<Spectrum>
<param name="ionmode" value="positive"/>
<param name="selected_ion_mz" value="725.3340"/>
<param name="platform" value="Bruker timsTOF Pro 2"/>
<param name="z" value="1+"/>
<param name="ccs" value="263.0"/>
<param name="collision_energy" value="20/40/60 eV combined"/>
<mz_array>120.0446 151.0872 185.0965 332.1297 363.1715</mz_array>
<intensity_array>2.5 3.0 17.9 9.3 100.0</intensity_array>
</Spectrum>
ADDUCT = [2M+H]+
NEUTRAL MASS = 362.1630
PRECURSOR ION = C44H45N4O6+
FRAGMENTS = 363.1715 C22H23N2O3+, 332.1297 C21H18NO3+, 185.0965 C13H13O+, 151.0872 C8H11N2O+
FORMULA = C22H22N2O3
RDBE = 13
GROUPS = amide, methoxy, benzene ring
SMILES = c12ccc(C(C)C(=O)Nc3ccc(C(=O)NC)cc3)cc1ccc(OC)c2
